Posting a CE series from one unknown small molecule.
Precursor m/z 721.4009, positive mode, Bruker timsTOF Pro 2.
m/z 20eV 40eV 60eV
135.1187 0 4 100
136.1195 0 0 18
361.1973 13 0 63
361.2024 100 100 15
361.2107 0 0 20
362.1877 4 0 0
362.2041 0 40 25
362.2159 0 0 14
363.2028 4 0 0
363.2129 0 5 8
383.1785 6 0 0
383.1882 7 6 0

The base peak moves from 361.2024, C22H25N4O+, at the lowest energy to 135.1187, C10H15+, at the highest.
Precursor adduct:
[2M+H]+
Assign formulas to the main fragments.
361.2024 C22H25N4O+; 135.1187 C10H15+
State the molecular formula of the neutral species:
C22H24N4O
Molecular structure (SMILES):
N#Cc1cccc(-c2c[nH]c(CNC(=O)C34CC5CC(CC(C5)C3)C4)n2)c1
